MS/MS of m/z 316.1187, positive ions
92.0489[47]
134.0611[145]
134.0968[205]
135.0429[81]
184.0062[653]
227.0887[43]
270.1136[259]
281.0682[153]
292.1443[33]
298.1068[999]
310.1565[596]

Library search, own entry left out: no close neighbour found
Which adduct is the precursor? [M+H]+
State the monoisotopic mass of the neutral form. 315.1107
Which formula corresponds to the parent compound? C17H17NO5
What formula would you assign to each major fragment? 298.1068 C17H16NO4+; 281.0682 C16H11NO4+; 270.1136 C16H16NO3+; 134.0968 C9H12N+; 134.0611 C8H8NO+
Structural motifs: carboxylic acid; amide; methoxy; benzene ring
Structure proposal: COc1cccc(OCC(=O)NCc2cccc(C(=O)O)c2)c1
Which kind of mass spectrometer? Bruker timsTOF Pro 2
CE: 20 eV
CCS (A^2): 170.8
